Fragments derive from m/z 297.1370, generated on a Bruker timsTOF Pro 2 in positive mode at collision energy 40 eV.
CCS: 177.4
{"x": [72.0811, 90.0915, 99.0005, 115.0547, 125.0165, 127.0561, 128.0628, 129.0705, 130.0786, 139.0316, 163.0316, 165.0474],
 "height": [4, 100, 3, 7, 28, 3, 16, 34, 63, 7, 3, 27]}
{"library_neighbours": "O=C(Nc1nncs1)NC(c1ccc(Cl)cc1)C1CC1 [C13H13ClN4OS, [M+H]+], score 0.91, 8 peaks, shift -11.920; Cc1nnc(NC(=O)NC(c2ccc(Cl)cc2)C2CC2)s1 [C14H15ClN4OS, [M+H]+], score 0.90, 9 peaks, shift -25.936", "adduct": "[M+H]+", "candidate_formulas": "C11H22FN2O4P (-1.3 ppm), C15H21ClN2O2 (+1.9 ppm), C14H21N2O3P (+2.5 ppm), C13H20N4O2S (-3.3 ppm), C13H26ClO3P (-3.7 ppm); 29 CHNOPSFCl formulas within 10 ppm", "formula": "C15H21ClN2O2", "precursor_ion": "C15H22ClN2O2+", "fragments": "165.0474 C10H10Cl+, 139.0316 C8H8Cl+, 130.0786 C10H10+, 129.0705 C10H9+, 128.0628 C10H8+, 125.0165 C7H6Cl+, 115.0547 C9H7+, 90.0915 C4H12NO+", "smiles": "CCC(CO)NC(=O)NC1CC(c2ccc(Cl)cc2)C1"}
